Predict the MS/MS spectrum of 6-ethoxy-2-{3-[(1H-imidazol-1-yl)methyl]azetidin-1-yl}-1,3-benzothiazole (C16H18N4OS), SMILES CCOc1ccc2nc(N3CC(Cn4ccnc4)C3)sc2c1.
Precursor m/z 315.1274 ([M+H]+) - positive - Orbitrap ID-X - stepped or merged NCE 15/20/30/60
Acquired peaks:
"MZ","int","label"
"315.127","100","C16H19N4OS+"
"109.076","35","C6H9N2+"
"298.101","25","C16H16N3OS+"
"121.076","19","C7H9N2+"
"81.044","10","C4H5N2+"
"179.027","8","C8H7N2OS+"
"119.060","7","C7H7N2+"
"178.020","6","C8H6N2OS+"
"106.052","5","C6H6N2+"
"152.016","5","C7H6NOS+"
"190.032","4","C10H8NOS+"
"195.059","4","C9H11N2OS+"
"151.008","3",""
"207.059","3","C10H11N2OS+"
"247.090","3","C13H15N2OS+"
"107.060","3","C6H7N2+"
